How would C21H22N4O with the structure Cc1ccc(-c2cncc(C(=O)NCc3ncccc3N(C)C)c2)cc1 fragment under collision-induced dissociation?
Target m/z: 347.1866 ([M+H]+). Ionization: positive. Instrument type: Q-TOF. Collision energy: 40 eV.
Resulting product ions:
strong (>30%): 135.0924 [C8H11N2+]
medium (5-30%): 168.0816 [C12H10N+] 92.0499 [C6H6N+] 123.0922 [C7H11N2+] 196.0761 [C13H10NO+]
weak (<5%): 107.0611 [C6H7N2+] 119.0608 [C7H7N2+] 120.0677 [C7H8N2+]
